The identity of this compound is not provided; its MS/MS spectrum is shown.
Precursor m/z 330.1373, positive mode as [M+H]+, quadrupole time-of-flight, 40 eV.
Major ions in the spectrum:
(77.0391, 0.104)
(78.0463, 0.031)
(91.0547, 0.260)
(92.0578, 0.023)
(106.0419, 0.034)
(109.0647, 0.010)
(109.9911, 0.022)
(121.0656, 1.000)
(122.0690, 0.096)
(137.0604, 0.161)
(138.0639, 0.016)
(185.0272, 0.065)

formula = C15H23NO5S
smiles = N(CC(=O)OCC)(C(C)C)S(=O)(=O)c1ccc(OC)cc1C
name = ethyl 2-[N-(propan-2-yl)-4-methoxy-2-methylbenzenesulfonamido]acetate
